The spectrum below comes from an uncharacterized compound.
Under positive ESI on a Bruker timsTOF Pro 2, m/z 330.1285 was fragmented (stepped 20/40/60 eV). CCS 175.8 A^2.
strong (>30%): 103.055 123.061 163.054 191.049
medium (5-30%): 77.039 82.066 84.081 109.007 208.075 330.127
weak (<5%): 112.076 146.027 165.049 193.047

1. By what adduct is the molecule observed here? [M+H]+
2. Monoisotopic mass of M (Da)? 329.1209
3. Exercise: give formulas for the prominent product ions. 208.075 C6H14N3O3S+, 123.061 C8H8F+, 103.055 C8H7+, 84.081 C5H10N+, 77.039 C6H5+
4. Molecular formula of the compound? C14H20FN3O3S
5. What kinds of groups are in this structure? amide, sulfonamide, benzene ring, piperidine, aryl fluoride
6. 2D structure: CC(NC(=O)C1CCN(S(N)(=O)=O)CC1)c1cccc(F)c1
